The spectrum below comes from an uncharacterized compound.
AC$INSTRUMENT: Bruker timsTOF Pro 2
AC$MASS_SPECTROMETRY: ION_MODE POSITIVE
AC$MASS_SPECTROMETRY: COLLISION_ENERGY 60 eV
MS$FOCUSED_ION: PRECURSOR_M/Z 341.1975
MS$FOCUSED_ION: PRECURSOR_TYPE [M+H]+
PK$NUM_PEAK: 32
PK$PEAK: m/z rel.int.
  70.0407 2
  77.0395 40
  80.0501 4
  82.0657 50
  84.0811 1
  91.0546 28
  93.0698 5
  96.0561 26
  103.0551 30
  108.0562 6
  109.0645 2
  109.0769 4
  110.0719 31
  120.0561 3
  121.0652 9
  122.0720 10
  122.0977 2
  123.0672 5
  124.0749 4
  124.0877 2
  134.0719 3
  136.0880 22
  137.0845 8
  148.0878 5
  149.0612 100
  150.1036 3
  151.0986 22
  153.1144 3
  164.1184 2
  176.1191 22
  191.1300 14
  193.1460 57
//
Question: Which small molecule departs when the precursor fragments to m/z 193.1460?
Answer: C9H8O2
Question: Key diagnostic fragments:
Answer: 91.0546 = benzyl/tropylium; 77.0395 = phenyl
Question: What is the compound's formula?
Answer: C19H24N4O2
Question: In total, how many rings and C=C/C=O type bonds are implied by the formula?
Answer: 10
Question: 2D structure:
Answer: CCc1ccc(O)c(C(=O)N2CCC(c3nncn3C3CC3)CC2)c1
